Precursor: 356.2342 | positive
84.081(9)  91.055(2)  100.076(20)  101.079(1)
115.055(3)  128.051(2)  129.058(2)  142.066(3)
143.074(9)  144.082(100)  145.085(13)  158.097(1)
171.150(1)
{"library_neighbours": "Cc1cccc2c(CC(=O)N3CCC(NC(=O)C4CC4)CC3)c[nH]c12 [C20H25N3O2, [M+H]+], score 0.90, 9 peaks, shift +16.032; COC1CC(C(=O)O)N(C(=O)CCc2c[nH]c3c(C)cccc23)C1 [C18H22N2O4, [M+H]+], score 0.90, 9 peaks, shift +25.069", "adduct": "[M+H]+", "candidate_formulas": "C21H29N3O2 (+2.7 ppm), C16H29F4N3O (+6.3 ppm), C19H28F3N3 (+9.5 ppm); 30 CHNOPSFCl formulas within 10 ppm", "formula": "C21H29N3O2", "fragments": "144.082 C10H10N+; 143.074 C10H9N+; 115.055 C9H7+; 100.076 C5H10NO+; 84.081 C5H10N+", "smiles": "C1CN(C(=O)CCc2c[nH]c3ccc(C)cc23)CC1CN1CCOCC1", "instrument": "Bruker timsTOF Pro 2", "collision_energy": "60 eV", "ccs": "177.0"}
